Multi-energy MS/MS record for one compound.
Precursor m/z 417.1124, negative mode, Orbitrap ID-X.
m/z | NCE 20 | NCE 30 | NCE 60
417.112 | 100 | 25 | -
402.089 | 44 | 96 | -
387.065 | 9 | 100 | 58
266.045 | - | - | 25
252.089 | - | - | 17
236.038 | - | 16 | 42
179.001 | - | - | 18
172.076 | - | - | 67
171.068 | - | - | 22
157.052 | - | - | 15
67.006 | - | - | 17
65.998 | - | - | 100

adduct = [M-H]-
fragments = 402.089 C19H18N2O6S-, 387.065 C18H15N2O6S-, 236.038 C11H10NO3S-, 172.076 C11H10NO-, 157.052 C10H7NO-
formula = C20H22N2O6S
name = 4-(3,5-DIMETHYL-1,2-OXAZOL-4-YL)-N-(3,4,5-TRIMETHOXYPHENYL)BENZENE-1-SULFONAMIDE
smiles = COc1cc(NS(=O)(=O)c2ccc(-c3c(C)noc3C)cc2)cc(OC)c1OC
